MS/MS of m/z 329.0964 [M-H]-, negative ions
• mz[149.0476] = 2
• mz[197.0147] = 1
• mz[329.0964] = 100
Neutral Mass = 330.1038
Candidate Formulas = C17H18N2O3S (-0.4 ppm), C14H22ClF3OS (+1.4 ppm), C18H11FN6 (+2.3 ppm), C12H21F3N2OS2 (-3.2 ppm), C11H24Cl2N4OS (-3.4 ppm); 37 CHNOPSFCl formulas within 5 ppm
Formula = C17H18N2O3S
Smiles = CC(=O)Nc1ccc(S(=O)(=O)N2CCc3ccccc3C2)cc1
Instrument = Orbitrap ID-X
Collision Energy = NCE 20
